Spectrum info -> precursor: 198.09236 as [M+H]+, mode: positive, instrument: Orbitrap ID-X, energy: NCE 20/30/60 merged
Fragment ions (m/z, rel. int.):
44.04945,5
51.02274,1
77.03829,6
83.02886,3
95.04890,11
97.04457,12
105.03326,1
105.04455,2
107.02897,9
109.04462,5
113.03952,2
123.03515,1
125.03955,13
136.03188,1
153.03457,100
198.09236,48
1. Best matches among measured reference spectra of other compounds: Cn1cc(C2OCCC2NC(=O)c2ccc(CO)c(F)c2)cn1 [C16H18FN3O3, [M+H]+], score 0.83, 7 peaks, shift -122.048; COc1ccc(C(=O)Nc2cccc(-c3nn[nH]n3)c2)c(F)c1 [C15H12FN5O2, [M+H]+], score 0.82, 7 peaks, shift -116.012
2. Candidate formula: C10H12FNO2
3. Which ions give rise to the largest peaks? 153.03457 C8H6FO2+; 125.03955 C7H6FO+; 97.04457 C6H6F+
4. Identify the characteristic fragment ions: 109.04462 = fluorobenzyl; 77.03829 = phenyl
5. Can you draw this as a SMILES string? CN(C)Cc1cc(C(=O)O)ccc1F
